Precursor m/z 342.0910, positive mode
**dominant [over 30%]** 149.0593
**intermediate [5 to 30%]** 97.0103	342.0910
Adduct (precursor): [M+H]+. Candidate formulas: C17H15N3O3S (+0.9 ppm), C9H16F5N3O3S (+1.4 ppm), C12H10F3N7O2 (-3.2 ppm), C14H13F2N3O5 (+4.1 ppm), C9H19F3NO7P (-4.1 ppm); 44 CHNOPSFCl formulas within 5 ppm. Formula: C17H15N3O3S. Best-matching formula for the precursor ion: C17H16N3O3S+. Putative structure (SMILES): c1cc(CSc2nc(=O)n3cccc(C)c3n2)ccc1C(=O)OC. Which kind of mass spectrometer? Orbitrap ID-X. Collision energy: NCE 30.
